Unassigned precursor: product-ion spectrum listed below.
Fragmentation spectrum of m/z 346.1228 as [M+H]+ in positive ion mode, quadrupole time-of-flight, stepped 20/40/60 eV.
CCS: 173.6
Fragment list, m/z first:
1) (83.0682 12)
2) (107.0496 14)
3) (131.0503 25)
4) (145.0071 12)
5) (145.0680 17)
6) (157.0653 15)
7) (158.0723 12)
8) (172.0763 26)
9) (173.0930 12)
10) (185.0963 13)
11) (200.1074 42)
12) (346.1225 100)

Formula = C17H19N3O3S
Smiles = Cn1nccc1S(=O)(=O)N1CCCC2(C=Cc3ccccc3O2)C1
